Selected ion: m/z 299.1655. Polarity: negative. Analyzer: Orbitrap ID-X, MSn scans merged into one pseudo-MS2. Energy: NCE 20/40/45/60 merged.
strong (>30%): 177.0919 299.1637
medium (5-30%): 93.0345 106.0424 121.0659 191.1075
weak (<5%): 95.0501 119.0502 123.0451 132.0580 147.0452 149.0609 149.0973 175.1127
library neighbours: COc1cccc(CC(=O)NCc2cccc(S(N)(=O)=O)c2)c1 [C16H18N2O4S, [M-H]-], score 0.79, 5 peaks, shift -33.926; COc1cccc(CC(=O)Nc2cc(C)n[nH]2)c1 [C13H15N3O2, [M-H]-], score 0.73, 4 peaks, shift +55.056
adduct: [M-H]-
neutral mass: 300.1725
formula: C19H24O3
np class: Shikimates and Phenylpropanoids; Diarylheptanoids
groups: phenol; alcohol; benzene ring
name: (+)-Centrolobol
smiles: c1cc(CCC(O)CCCCc2ccc(O)cc2)ccc1O
